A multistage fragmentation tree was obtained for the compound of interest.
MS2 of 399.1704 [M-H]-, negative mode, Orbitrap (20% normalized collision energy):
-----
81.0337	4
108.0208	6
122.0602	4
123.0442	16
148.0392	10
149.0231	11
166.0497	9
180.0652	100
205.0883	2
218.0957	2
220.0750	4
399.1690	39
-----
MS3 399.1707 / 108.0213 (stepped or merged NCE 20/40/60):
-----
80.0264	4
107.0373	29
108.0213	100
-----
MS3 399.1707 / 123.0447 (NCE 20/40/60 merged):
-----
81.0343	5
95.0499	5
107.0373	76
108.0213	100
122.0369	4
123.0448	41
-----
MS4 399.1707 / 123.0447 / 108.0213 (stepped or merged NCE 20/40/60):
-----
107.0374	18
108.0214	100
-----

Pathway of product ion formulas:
C25H23N2O3-, minus C19H19N2O gives C6H4O2-
C25H23N2O3-, minus C18H16N2O gives C7H7O2-, minus CH3 gives C6H4O2-
From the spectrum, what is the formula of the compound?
C25H24N2O3
Structure, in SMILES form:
COc1ccccc1OCC(=O)NCC(c1ccccc1)c1c[nH]c2ccccc12
